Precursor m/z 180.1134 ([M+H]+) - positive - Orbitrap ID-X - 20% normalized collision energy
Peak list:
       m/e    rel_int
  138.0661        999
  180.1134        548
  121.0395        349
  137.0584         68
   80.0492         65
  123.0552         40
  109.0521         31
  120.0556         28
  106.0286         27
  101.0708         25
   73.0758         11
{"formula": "C9H13N3O", "smiles": "CC(C)NNC(=O)c1ccncc1", "name": "iproniazid"}
